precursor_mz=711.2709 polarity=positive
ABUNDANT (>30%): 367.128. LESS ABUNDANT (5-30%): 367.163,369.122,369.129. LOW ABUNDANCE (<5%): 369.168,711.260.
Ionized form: [2M+Na]+. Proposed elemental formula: C18H21ClN4O. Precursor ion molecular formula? C36H42Cl2N8NaO2+. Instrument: Bruker timsTOF Pro 2. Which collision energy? 20 eV. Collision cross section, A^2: 285.9.
